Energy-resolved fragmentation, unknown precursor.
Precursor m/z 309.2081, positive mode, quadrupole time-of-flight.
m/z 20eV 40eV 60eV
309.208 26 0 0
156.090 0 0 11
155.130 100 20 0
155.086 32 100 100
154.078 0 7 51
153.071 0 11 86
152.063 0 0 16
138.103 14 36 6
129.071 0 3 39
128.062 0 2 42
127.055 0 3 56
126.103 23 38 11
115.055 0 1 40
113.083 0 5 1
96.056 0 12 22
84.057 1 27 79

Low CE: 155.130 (C7H15N4+) most intense. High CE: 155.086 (C12H11+) most intense.
adduct	[M+H]+
fragments	155.130 C7H15N4+, 155.086 C12H11+, 154.078 C12H10+, 153.071 C12H9+, 152.063 C12H8+, 138.103 C7H12N3+, 129.071 C10H9+, 128.062 C10H8+
formula	C19H24N4
smiles	CCCn1c(C)nnc1CNC(C)c1ccc2ccccc2c1
